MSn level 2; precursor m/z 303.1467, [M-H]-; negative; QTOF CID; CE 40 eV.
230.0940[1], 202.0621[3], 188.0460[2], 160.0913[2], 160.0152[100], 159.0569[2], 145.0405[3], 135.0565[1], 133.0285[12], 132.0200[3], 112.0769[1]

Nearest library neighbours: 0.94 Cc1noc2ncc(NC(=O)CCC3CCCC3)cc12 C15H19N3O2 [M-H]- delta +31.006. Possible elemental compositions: C15H20N4O3 (+1.4 ppm), C10H23F3N4OS (-1.6 ppm), C12H24ClF3N2O (+3.5 ppm), C13H25N2O4P (-4.0 ppm); 20 CHNOPSFCl formulas within 10 ppm. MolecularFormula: C15H20N4O3. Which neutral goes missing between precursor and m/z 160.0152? C8H17NO. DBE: 8. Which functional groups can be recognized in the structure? amide; pyridine. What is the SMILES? Cc1noc2ncc(NC(=O)CCCC(=O)NC(C)C)cc12.
